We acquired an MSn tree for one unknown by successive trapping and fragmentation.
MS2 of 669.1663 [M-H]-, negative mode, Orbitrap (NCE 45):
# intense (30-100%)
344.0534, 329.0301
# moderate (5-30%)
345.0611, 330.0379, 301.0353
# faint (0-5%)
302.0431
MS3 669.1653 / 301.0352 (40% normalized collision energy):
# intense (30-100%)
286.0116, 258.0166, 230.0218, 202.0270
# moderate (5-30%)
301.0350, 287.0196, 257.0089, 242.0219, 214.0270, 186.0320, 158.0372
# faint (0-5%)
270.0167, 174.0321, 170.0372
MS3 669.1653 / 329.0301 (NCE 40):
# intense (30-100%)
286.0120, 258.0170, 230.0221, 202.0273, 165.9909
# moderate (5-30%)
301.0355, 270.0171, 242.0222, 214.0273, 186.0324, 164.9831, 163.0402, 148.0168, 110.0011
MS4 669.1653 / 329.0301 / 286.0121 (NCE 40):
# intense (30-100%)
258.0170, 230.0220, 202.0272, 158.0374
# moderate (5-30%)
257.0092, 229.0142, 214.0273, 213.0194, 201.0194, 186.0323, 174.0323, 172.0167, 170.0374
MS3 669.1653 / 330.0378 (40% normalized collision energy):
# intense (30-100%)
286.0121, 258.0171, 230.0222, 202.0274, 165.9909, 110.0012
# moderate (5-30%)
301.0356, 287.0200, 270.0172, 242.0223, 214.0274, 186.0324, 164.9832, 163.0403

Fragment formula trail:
C29H33O18-, minus C14H24O11 gives C15H9O7-
C29H33O18-, minus C13H24O10 gives C16H9O8-, minus C2H3O gives C14H6O7-
C29H33O18-, minus C13H23O10 gives C16H10O8-
formula	C29H34O18
class	Phenylpropanoids and polyketides > Flavonoids
np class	Shikimates and Phenylpropanoids; Flavonoids; Flavonols
smiles	COc1cc(-c2oc3c(OC)c(O)cc(O)c3c(=O)c2OC2OC(CO)C(O)C(O)C2OC2OC(CO)C(O)C(O)C2O)ccc1O
name	Limocitrin 3-O-sophoroside
reported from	Paeonia tenuifolia
